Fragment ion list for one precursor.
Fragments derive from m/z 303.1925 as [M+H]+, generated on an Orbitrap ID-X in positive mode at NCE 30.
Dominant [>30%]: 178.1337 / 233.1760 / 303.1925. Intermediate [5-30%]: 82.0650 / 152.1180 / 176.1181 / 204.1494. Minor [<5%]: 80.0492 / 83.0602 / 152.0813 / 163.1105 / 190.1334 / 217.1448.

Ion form [M+H]+; neutral M computed as 303.1925 - 1.0073 = 302.1852.
5 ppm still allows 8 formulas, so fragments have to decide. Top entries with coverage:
C15H22N6O -0.9 ppm, 100%
C7H24ClFN10 -1.9 ppm, 56%
C12H23FN6O2 -4.7 ppm, 67%
Top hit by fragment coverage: C15H22N6O [-0.9 ppm, RDBE 8]
Fragments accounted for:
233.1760 C13H21N4+, loss of C2H2N2O
204.1494 C12H18N3+, loss of C3H5N3O
178.1337 C10H16N3+, loss of C5H7N3O
176.1181 C10H14N3+, loss of C5H9N3O
152.1180 C8H14N3+, loss of C7H9N3O
82.0650 C5H8N+, loss of C10H15N5O
Rough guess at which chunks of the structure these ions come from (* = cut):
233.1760 *CN1CCN(c2ccc(C(C)(C)C)nn2)CC1
204.1494 *CCN(CC*)c1ccc(C(C)(C)C)nn1
152.1180 *N(*)c1ccc(C(C)(C)C)nn1
What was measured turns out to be CC(C)(C)c1ccc(N2CCN(Cc3ncon3)CC2)nn1, i.e. C15H22N6O.
